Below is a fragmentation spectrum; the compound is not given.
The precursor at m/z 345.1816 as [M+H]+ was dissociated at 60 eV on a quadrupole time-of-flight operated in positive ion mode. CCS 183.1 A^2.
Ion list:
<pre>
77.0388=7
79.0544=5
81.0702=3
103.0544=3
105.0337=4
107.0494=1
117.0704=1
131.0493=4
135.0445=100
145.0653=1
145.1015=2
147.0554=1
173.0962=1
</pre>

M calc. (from [M+H]+): 345.1816 - 1.0073 = 344.1743 Da
Even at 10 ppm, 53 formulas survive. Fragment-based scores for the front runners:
C12H24N8O2S +0.1 ppm, 100%
C19H24N2O4 +2.1 ppm, 100%
C13H25N6O3P +5.1 ppm, 100%
C12H21FN8O3 +6.6 ppm, 100%
Result: C19H24N2O4 (+2.1 ppm, RDBE 9). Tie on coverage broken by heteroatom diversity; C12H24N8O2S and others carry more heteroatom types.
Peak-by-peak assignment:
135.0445 C8H7O2+, loss of C11H18N2O2
131.0493 C9H7O+, loss of C10H18N2O3
105.0337 C7H5O+, loss of C12H20N2O3
79.0544 C6H7+, loss of C13H18N2O4
77.0388 C6H5+, loss of C13H20N2O4; phenyl
Bond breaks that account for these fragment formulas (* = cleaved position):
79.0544 *C1(*)CCCCC1
The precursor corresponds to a C19H24N2O4 species with structure O=C1NCCCC1NC(=O)C1(c2ccc3c(c2)OCO3)CCCCC1.
